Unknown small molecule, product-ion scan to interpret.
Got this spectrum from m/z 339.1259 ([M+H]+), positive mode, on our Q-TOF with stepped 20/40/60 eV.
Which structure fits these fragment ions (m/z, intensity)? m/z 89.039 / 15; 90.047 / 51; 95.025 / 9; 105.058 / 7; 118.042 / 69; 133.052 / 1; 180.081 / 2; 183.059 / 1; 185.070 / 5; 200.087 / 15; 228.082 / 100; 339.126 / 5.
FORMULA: C18H15FN4O2
GROUPS: amide; benzene ring; pyrazole; aryl fluoride
NAME: N-({4-[(4-fluorophenyl)carbamoyl]phenyl}methyl)-1H-pyrazole-3-carboxamide
SMILES: O=C(Nc1ccc(F)cc1)c1ccc(CNC(=O)c2cc[nH]n2)cc1
